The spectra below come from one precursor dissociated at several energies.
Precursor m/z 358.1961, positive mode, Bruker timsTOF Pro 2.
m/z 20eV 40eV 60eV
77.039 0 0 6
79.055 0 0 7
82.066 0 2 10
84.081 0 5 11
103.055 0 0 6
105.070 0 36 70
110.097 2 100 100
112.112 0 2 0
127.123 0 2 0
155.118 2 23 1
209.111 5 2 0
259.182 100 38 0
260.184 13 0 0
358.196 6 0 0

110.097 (C7H12N+) becomes the base peak at high energy, while 259.182 (C16H23N2O+) holds that role at low energy.
{"adduct": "[M+H]+", "fragments": "259.182 C16H23N2O+, 155.118 C8H15N2O+, 110.097 C7H12N+, 105.070 C8H9+, 84.081 C5H10N+", "formula": "C20H27N3OS", "smiles": "Cc1csc(C2CCCCN2C(C)C(=O)NC(C)c2ccccc2)n1"}
